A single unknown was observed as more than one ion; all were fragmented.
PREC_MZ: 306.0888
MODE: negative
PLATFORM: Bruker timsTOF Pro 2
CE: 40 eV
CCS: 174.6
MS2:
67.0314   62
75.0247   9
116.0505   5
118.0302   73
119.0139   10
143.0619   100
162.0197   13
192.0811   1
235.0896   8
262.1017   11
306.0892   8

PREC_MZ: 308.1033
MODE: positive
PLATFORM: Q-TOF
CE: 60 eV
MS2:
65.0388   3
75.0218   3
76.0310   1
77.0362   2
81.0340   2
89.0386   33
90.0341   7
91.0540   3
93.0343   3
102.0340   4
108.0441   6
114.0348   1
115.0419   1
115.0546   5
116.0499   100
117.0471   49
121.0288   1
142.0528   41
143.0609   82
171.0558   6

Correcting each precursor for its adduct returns 307.0961 from 306.0888 as [M-H]-, 307.0960 from 308.1033 as [M+H]+.
{"formula": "C17H13N3O3", "fragments": "from the [M-H]- precursor, 262.1017 C16H12N3O-, 162.0197 C8H4NO3-, 143.0619 C9H7N2-, 118.0302 C7H4NO-, 67.0314 C3H3N2-", "name": "4-[3-(1H-pyrazol-1-yl)benzamido]benzoic acid", "smiles": "O=C(O)c1ccc(NC(=O)c2cccc(-n3cccn3)c2)cc1"}
